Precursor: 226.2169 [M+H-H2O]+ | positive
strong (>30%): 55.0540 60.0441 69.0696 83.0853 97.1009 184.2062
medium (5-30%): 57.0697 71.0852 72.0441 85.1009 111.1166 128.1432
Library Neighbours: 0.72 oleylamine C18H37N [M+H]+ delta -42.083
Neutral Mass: 243.2198
Candidate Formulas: C14H29NO2 (+1.5 ppm)
Formula: C14H29NO2
Fragments: 184.2062 C12H26N+; 97.1009 C7H13+; 83.0853 C6H11+; 72.0441 C3H6NO+; 69.0696 C5H9+; 60.0441 C2H6NO+; 57.0697 C4H9+; 55.0540 C4H7+
Class: Organic oxygen compounds > Organooxygen compounds > Alcohols and polyols
Groups: amide; alcohol; long alkyl chain
Smiles: CC(=O)NCCCCCCCCCC(C)(C)O
Instrument: Orbitrap ID-X
Collision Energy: NCE 30%
